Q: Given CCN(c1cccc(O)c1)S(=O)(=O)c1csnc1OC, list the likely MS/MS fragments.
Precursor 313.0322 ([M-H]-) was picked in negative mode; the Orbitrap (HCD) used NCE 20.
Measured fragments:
Dominant [30-100%] | 177.964	313.033	217.045
Intermediate [5-30%] | 114.002	281.006	249.071
Minor [0-5%] | 188.005	134.061	206.029	161.969
